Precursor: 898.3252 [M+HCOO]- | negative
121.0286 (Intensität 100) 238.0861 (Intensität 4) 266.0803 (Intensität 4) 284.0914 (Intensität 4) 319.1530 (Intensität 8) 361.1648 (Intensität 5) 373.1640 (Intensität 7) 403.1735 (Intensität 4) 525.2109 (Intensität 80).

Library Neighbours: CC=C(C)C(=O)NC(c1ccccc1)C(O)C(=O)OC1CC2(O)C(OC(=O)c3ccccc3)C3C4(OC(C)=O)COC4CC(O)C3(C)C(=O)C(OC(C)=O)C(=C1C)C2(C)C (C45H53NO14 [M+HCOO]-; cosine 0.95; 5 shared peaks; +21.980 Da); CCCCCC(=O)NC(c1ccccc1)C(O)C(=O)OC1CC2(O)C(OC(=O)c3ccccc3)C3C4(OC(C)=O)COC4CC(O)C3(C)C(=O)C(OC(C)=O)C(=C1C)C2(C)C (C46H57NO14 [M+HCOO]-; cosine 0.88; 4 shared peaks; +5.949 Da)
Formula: C47H51NO14
Fragments: 525.2109 C29H33O9-, 319.1530 C18H23O5-, 284.0914 C16H14NO4-, 266.0803 C16H12NO3-, 238.0861 C15H12NO2-, 121.0286 C7H5O2-
Class: Prenol lipids / Diterpenoids
Smiles: c1cccc(C(=O)NC(c2ccccc2)C(O)C(=O)OC2CC3(O)C(OC(=O)c4ccccc4)C4C5(OC(C)=O)COC5CC(O)C4(C)C(=O)C(OC(C)=O)C(=C2C)C3(C)C)c1
Main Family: Taxaceae
Instrument: Orbitrap ID-X
Collision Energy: NCE 15
